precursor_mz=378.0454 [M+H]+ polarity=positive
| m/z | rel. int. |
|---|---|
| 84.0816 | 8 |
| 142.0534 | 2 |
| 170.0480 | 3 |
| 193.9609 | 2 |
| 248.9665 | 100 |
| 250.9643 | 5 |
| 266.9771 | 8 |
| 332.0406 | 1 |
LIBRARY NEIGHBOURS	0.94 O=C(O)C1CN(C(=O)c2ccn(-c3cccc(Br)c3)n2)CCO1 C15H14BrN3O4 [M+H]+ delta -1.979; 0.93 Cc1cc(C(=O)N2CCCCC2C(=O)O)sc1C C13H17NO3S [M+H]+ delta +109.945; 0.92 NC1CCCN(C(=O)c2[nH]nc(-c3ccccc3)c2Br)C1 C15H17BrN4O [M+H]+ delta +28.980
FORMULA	C16H16BrN3O3
FRAGMENTS	248.9665 C10H6BrN2O+, 170.0480 C10H6N2O+, 84.0816 C5H10N+
SMILES	c1cc(-n2cnc(C(=O)N3CCCCC3C(=O)O)c2)ccc1Br
INSTRUMENT	Bruker timsTOF Pro 2
COLLISION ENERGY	40 eV
CCS	185.3
